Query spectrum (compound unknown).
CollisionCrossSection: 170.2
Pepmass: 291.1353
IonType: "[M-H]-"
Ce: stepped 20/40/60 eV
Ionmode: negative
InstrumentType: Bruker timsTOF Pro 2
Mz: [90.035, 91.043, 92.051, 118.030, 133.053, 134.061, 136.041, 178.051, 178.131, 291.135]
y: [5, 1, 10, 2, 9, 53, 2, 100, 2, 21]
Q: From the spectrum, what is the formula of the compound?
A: C15H20N2O4
Q: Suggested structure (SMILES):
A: CC(=O)Nc1cccc(C(=O)OCC(=O)NC(C)(C)C)c1
